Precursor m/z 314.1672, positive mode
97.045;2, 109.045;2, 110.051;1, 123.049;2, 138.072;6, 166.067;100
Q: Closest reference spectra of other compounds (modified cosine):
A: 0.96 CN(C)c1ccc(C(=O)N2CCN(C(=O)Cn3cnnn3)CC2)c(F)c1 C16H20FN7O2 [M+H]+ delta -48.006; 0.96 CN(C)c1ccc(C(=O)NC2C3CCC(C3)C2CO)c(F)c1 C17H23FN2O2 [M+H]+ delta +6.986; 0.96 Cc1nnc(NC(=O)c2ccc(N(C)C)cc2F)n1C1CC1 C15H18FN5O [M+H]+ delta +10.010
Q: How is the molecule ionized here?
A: [M+H]+
Q: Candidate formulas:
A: C16H25FNO2P (-2.5 ppm), C18H20FN3O (+2.8 ppm), C9H24ClN7O3 (-9.6 ppm); 27 CHNOPSFCl formulas within 10 ppm
Q: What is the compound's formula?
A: C18H20FN3O
Q: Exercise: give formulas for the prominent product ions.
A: 166.067 C9H9FNO+; 138.072 C8H9FN+
Q: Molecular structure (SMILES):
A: CN(C)c1ccc(C(=O)N(Cc2ccccn2)C2CC2)c(F)c1
Q: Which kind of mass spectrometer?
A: Bruker timsTOF Pro 2
Q: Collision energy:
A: 40 eV
Q: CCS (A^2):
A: 172.2
